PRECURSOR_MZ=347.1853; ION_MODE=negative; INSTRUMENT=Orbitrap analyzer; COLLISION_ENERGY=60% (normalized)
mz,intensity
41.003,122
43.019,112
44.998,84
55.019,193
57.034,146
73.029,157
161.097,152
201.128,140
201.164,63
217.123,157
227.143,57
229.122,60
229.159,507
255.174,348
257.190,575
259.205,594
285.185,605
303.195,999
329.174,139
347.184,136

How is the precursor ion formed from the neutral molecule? [M-H]-. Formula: C20H28O5. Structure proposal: C12CCC3C4(C)CCC(O)C(C)(C(=O)O)C4C(C(=O)O)C3(CC1=C)C2. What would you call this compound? Gibberellin A14.
